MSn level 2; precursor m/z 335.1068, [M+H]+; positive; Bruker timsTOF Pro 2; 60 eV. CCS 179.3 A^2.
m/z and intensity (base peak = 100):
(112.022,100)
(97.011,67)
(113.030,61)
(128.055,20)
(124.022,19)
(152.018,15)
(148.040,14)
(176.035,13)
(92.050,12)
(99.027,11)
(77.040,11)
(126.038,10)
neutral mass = 334.0987
formula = C16H18N2O4S
rdbe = 9
smiles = COCc1cc(NC(=O)c2scnc2C(C)C)cc(C(=O)O)c1
